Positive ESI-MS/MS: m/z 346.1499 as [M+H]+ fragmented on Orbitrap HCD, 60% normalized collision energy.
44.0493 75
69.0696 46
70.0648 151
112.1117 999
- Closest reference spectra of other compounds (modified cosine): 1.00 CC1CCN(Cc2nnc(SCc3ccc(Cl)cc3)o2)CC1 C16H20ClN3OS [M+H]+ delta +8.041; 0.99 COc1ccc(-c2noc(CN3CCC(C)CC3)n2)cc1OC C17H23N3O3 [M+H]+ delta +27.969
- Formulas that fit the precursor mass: C17H20FN5S (+0.8 ppm), C13H25F2NO5S (+1.4 ppm), C12H24FNO9 (-2.6 ppm), C9H24FN7O2S2 (+2.7 ppm); 24 CHNOPSFCl formulas within 5 ppm
- Elemental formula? C17H20FN5S
- Assign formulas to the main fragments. 112.1117 C7H14N+; 70.0648 C4H8N+; 69.0696 C5H9+; 44.0493 C2H6N+
- double_bond_equivalents: 10
- 2D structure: CC1CCN(Cc2nnc3n2N=C(c2ccc(F)cc2)CS3)CC1
